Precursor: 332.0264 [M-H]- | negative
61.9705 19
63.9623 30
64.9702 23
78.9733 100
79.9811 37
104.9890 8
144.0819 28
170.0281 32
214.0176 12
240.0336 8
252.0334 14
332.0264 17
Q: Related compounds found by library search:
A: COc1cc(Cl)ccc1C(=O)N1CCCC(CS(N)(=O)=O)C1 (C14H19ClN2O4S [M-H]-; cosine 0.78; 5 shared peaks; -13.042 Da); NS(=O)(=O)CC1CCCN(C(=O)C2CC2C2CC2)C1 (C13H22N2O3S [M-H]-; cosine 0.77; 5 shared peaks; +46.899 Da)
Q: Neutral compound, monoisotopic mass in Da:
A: 333.0341
Q: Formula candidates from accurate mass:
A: C11H2F3N9O (+0.7 ppm), C12H15NO6S2 (-1.2 ppm), C16H13ClNO3P (+4.6 ppm); 45 CHNOPSFCl formulas within 5 ppm
Q: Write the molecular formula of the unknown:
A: C12H15NO6S2
Q: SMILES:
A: O=C(O)c1ccc(CS(=O)(=O)NC2CCS(=O)(=O)C2)cc1
Q: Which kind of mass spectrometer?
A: Orbitrap ID-X, MSn scans merged into one pseudo-MS2
Q: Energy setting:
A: NCE 20/30/40/60 merged
